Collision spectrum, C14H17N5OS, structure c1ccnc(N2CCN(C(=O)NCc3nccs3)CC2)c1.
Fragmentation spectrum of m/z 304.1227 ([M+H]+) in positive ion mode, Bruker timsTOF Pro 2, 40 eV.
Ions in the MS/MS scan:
**intense (> 30 %)** 98.0064	121.0765
**moderate (5–30 %)** 78.0342	141.0124	147.0923	148.0884	164.1191	190.0984
**faint (≤ 5 %)** 119.0607	132.0688
